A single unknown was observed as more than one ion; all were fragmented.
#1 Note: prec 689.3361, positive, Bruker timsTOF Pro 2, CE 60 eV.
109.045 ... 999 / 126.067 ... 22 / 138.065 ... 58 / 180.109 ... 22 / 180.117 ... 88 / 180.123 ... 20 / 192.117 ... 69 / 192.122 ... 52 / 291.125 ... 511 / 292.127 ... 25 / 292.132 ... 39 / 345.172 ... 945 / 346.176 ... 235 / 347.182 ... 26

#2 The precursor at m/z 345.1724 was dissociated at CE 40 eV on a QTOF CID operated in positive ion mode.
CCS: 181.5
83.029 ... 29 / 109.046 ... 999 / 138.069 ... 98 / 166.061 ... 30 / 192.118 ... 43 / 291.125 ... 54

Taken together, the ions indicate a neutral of 344.1644 from 689.3361 as [2M+H]+, 344.1651 from 345.1724 as [M+H]+.
1. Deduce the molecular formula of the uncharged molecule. C18H21FN4O2
2. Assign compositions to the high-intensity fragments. from the [M+H]+ precursor, 291.125 C14H16FN4O2+; 192.118 C12H15FN+; 109.046 C7H6F+
3. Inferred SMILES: O=C(C1CCc2n[nH]c(=O)n2C1)N(Cc1ccccc1F)CC1CC1
